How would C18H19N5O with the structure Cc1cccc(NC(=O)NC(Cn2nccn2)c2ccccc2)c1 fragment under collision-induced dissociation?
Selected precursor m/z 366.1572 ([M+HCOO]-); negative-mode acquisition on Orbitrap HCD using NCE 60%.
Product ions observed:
```text
- 44.998 | 999
- 68.025 | 482
- 106.065 | 798
- 118.065 | 46
```
